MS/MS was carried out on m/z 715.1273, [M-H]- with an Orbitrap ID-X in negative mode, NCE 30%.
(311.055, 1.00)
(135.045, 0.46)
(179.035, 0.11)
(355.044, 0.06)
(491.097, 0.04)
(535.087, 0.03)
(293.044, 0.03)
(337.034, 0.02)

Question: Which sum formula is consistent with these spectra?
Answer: C36H28O16
Question: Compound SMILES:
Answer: O=C(C=Cc1cc(O)c2oc(-c3ccc(O)c(O)c3)c(C(=O)OC(Cc3ccc(O)c(O)c3)C(=O)O)c2c1)OC(Cc1ccc(O)c(O)c1)C(=O)O
Question: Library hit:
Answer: Schizotenuin A
Question: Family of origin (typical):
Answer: Lamiaceae
